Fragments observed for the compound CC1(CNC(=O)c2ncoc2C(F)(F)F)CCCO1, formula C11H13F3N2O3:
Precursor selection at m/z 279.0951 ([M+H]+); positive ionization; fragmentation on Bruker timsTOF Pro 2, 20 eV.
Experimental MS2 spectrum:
idx, m/z (Th), norm. int.
1, 99.0809, 100
2, 181.0226, 52
3, 279.0957, 22
4, 261.0847, 11
5, 163.9958, 5
6, 81.0699, 5
7, 193.0226, 3
8, 161.0165, 3
Collision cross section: 153.4
